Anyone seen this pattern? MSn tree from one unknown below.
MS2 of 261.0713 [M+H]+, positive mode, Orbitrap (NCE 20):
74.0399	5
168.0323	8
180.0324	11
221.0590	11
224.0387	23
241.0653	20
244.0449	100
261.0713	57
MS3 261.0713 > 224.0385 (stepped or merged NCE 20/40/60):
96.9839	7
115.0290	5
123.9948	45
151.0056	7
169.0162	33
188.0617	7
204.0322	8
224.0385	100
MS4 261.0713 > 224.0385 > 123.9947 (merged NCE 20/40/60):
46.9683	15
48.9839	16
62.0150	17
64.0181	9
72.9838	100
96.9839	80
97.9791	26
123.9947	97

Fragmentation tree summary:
C10H12ClF2N4+ -(FH4N)-> C10H8ClFN3+ -(C4H5FN2)-> C6H3ClN+
1. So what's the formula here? C10H11ClF2N4
2. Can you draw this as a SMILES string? Cc1nc(NCC(F)(F)CN)c(Cl)cc1C#N
